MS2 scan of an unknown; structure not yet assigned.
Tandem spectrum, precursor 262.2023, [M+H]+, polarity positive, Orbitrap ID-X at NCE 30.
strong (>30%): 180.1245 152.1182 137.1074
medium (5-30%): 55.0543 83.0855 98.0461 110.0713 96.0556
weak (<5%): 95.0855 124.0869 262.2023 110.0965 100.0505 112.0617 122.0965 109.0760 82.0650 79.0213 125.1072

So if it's [M+H]+, the molecule itself is 262.2023 - 1.0073 = 261.1950 Da.
Within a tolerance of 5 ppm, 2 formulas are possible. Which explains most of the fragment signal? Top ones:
C14H23N5 -1.2 ppm, 99%
C13H27NO4 +3.9 ppm, 9%
m/z 180.1245 fits C8H14N5+ from C14H23N5 but has no sub-formula in C13H27NO4.
Top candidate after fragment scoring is C14H23N5 at -1.2 ppm with RDBE 6.
What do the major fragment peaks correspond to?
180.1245 C8H14N5+, loss of C6H10
98.0461 C2H4N5+, loss of C12H20
95.0855 C7H11+, loss of C7H13N5
83.0855 C6H11+, loss of C8H13N5
55.0543 C4H7+, loss of C10H17N5
Answer: C14H23N5, C1CCC(n2nnnc2N2CCC(C3CC3)C2)CC1
